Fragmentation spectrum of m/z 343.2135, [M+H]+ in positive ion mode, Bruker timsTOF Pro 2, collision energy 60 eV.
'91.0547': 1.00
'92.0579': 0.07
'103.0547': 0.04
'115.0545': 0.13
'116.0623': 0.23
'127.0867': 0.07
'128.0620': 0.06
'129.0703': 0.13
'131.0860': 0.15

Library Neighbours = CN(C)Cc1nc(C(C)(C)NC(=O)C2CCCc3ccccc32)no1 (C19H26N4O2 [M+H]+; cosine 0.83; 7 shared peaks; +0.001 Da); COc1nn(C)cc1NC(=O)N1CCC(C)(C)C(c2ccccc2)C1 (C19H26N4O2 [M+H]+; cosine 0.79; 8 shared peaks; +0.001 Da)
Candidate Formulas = C13H32Cl2N6 (-1.0 ppm), C19H26N4O2 (+1.9 ppm), C11H31ClN8S (-5.5 ppm), C16H32F2O3S (+6.4 ppm); 35 CHNOPSFCl formulas within 10 ppm
Formula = C19H26N4O2
Groups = urea, benzene ring
Smiles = CC(NC(=O)NC1CC(c2ccccc2)C1)c1nc(C(C)(C)C)no1
